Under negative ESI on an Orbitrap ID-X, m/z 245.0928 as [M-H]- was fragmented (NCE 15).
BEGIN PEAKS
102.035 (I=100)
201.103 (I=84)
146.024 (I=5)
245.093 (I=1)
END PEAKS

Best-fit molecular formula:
C13H14N2O3
Label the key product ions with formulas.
201.103 C12H13N2O-
Loss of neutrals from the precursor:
CO2 (carbon dioxide) to 201.103
Give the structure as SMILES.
n1c(C(=O)O)c2ccccc2c(=O)n1CC(C)C
